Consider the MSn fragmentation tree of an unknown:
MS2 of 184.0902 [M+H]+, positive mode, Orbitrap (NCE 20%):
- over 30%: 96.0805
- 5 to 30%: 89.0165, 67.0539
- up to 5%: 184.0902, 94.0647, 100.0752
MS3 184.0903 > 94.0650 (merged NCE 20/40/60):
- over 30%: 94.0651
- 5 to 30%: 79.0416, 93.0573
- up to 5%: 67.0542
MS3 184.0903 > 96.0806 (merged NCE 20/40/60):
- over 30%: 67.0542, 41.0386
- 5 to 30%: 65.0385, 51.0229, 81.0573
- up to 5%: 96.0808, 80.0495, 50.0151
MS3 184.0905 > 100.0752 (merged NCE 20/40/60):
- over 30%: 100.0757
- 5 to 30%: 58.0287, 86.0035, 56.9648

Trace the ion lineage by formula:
C8H14N3S+ -(C2H6N2S)-> C6H8N+
C8H14N3S+ -(C2H4N2S)-> C6H10N+
formula: C8H13N3S
smiles: C#CC(C)(C)N1CNC(=S)NC1
